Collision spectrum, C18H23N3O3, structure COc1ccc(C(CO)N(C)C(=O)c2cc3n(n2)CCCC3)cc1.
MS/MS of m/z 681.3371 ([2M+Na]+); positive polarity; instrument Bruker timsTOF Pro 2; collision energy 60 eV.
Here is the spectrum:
149.0722	5
189.0639	10
202.0957	28
312.1709	23
352.1637	100
